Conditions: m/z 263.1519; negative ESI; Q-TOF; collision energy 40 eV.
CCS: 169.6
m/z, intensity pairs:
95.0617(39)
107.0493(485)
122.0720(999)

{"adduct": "[M-H]-", "formula": "C13H20N4O2", "smiles": "CCc1ncc(NC(=O)NC2CCOC2(C)C)cn1"}
